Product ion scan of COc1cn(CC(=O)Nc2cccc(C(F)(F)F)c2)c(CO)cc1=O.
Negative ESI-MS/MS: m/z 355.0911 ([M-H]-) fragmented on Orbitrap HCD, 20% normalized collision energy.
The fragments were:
SMALL, up to 5%: 138.0552 [C7H8NO2-] | MEDIUM, 5 to 30%: 124.0397 [C6H6NO2-] 160.0371 [C7H5F3N-] 355.0903 [C16H14F3N2O4-] | LARGE, over 30%: 194.0448 [C9H8NO4-]
